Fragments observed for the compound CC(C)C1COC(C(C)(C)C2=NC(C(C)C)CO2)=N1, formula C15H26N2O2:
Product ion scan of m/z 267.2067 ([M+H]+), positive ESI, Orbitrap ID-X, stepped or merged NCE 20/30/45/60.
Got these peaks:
masses = [41.0384,45.0333,68.0492,69.0695,70.0648,181.1336,267.2068];
heights = [9,8,14,31,7,49,100];
